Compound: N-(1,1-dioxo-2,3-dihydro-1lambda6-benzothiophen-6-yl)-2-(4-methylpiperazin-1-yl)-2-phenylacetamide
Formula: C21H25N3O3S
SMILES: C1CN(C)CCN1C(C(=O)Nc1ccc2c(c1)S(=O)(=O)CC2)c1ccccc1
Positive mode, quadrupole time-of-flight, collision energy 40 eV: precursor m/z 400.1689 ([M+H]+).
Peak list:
INTENSE | 189.140; 207.105; 236.108
MODERATE | 91.055; 101.108; 208.113; 222.023; 272.075
Collision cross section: 197.7
